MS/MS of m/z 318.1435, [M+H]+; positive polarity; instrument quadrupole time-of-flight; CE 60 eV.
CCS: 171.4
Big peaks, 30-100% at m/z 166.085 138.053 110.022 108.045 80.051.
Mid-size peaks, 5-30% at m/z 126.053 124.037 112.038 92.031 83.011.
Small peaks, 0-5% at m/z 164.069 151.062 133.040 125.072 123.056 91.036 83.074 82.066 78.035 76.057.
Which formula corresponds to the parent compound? C14H18F3N3O2
Structure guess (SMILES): O=C(NCc1ccc(O)nc1)C1CCCN(CC(F)(F)F)C1
Annotated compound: N-[(6-hydroxypyridin-3-yl)methyl]-1-(2,2,2-trifluoroethyl)piperidine-3-carboxamide
